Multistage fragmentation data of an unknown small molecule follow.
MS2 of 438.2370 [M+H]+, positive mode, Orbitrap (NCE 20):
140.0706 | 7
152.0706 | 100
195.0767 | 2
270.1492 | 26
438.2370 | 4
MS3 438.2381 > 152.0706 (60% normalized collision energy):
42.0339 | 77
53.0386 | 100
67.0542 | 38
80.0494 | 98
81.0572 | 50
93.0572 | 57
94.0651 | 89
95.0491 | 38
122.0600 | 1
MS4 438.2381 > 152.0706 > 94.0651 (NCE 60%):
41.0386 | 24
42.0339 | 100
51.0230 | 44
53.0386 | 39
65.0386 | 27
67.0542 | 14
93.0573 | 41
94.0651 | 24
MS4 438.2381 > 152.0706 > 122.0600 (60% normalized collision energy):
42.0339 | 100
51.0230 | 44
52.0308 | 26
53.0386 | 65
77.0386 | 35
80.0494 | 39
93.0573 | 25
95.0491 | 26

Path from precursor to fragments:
C25H32N3O4+ -(C17H22N2O2)-> C8H10NO2+ -(C2H2O2)-> C6H8N+
C25H32N3O4+ -(C17H22N2O2)-> C8H10NO2+ -(CH2O)-> C7H8NO+
State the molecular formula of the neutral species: C25H31N3O4. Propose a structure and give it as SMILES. COc1cc(C)[nH]c(=O)c1CNC(=O)c1c(C)n(C(C)C2CCOCC2)c2ccccc12.
